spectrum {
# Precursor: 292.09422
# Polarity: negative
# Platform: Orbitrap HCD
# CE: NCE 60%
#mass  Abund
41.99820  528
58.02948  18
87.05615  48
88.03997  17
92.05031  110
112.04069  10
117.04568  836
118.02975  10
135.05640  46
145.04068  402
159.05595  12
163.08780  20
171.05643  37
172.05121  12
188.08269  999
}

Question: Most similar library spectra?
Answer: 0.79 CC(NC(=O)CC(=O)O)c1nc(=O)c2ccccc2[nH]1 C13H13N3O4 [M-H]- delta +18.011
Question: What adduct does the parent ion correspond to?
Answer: [M-H]-
Question: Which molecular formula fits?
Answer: C13H15N3O5
Question: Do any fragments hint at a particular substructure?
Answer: 41.99820 = cyanate
Question: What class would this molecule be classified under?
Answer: Benzenoids / Benzene and substituted derivatives
Question: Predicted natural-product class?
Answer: Alkaloids / Anthranilic acid alkaloids / Anthranillic acid derivatives
Question: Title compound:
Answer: 3-[[1-(2-carbamoylanilino)-1-oxopropan-2-yl]amino]-3-oxopropanoic acid
Question: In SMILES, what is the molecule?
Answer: CC(NC(=O)CC(=O)O)C(=O)Nc1ccccc1C(N)=O
Question: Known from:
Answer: Penicillium chrysogenum
